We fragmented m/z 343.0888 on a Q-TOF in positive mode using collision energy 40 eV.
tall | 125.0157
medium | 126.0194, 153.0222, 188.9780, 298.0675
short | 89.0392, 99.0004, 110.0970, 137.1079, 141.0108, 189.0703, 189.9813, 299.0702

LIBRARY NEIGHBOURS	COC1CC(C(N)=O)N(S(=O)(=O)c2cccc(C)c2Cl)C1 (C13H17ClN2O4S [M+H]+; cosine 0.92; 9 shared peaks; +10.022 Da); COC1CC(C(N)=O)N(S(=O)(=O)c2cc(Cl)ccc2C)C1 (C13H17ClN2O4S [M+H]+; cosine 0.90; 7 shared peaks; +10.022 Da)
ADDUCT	[M+H]+
FORMULA	C15H19ClN2O3S
FRAGMENTS	298.0675 C14H17ClNO2S+; 188.9780 C7H6ClO2S+; 125.0157 C7H6Cl+
NEUTRAL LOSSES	CH3NO (formamide (or NH3 + CO)) to 298.0675
SMILES	Cc1cccc(Cl)c1S(=O)(=O)N1CC2CCCC2C1C(N)=O
NAME	2-(2-chloro-6-methylbenzenesulfonyl)-octahydrocyclopenta[c]pyrrole-1-carboxamide
